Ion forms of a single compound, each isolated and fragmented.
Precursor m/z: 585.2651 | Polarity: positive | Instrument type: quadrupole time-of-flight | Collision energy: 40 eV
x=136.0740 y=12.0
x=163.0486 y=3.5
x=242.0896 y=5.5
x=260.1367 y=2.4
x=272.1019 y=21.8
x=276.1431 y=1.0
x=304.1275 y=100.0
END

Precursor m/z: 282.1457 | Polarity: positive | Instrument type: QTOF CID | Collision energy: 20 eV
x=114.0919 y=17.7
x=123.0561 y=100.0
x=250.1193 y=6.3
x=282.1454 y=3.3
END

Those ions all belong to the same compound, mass 281.1379 from 585.2651 as [2M+Na]+, 281.1384 from 282.1457 as [M+H]+.
FORMULA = C13H19N3O4
FRAGMENTS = from the [M+H]+ precursor, 250.1193 C12H16N3O3+; 123.0561 C6H7N2O+; 114.0919 C6H12NO+
SMILES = COCC1(C(=O)O)CCCN1C(=O)c1cn(C)nc1C
